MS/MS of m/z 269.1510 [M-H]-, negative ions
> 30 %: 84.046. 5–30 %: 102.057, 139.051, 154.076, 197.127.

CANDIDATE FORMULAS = C13H22N2O4 (+1.2 ppm), C11H24F2N2OS (+2.0 ppm), C13H22F4O (-8.9 ppm); 12 CHNOPSFCl formulas within 10 ppm
FORMULA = C13H22N2O4
FRAGMENTS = 139.051 C6H7N2O2-, 102.057 C4H8NO2-, 84.046 C4H6NO-
SMILES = CC(C)C(C(=O)N(C)CCC(=O)O)N1CCCC1=O
INSTRUMENT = Bruker timsTOF Pro 2
COLLISION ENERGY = 60 eV
CCS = 163.2
